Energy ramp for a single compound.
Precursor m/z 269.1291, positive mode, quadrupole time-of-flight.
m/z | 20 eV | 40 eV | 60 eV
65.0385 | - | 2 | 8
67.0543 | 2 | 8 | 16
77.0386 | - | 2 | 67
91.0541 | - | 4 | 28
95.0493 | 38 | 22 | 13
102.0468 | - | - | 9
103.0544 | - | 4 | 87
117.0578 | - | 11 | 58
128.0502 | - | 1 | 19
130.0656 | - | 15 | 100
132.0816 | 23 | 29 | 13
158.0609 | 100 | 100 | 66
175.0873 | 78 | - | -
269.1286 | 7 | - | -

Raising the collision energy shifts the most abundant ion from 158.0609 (C10H8NO+) to 130.0656 (C9H8N+).
Adduct	[M+H]+
Formula	C16H16N2O2
Smiles	Cn1cc(C(=O)NCCc2ccco2)c2ccccc21
